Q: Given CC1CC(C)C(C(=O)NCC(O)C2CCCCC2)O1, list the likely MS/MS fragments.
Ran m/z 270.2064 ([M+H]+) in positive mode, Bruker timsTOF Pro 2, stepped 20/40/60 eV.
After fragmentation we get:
(270.2072 341); (252.1964 917); (156.1025 44); (144.1392 39); (144.1031 90); (128.1079 68); (126.1285 344); (109.1021 86); (99.0815 1000)
